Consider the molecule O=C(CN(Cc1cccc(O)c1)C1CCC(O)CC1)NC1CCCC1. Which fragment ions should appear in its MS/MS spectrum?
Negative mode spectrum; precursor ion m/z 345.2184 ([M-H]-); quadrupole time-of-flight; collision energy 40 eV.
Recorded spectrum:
106.0425[16] = C7H6O-|107.0515[15] = C7H7O-|118.0307[5] = C7H4NO-|120.0467[9] = C7H6NO-|126.0932[27] = C7H12NO-|141.1032[4] = C7H13N2O-|218.1197[100] = C13H16NO2-|239.1747[3]|345.2180[17] = C20H29N2O3-
